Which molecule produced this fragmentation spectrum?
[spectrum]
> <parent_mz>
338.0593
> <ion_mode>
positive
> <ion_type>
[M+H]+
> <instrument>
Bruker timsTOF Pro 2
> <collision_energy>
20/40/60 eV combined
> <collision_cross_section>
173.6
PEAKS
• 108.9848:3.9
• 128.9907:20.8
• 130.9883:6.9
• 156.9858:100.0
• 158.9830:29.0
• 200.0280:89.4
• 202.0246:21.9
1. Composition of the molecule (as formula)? C16H13ClFNO4
2. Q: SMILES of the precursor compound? O=C(NCCOc1ccc2c(c1)OCO2)c1c(F)cccc1Cl
